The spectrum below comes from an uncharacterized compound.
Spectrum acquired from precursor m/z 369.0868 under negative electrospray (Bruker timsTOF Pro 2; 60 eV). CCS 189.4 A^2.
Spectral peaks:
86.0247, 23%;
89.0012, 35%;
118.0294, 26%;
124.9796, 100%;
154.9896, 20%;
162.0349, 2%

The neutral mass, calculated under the [M-H]- assumption, is 369.0868 + 1.0073 = 370.0941 Da.
Accurate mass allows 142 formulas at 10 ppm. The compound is C16H19ClN2O6 (+2.5 ppm, 8 rings plus double bonds).
Going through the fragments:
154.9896 C7H4ClO2-, loss of C9H14N2O4
124.9796 C6H2ClO-, loss of C10H16N2O5
118.0294 C7H4NO-, loss of C9H14ClNO5
86.0247 C3H4NO2-, loss of C13H14ClNO4
Substructures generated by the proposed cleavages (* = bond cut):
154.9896 *c1cc(Cl)c2c(c1)OCO2
86.0247 *N(C)CC(=O)O
In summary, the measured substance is c12cc(C(=O)N3CCOC(CN(C)CC(=O)O)C3)cc(Cl)c1OCO2, of composition C16H19ClN2O6.
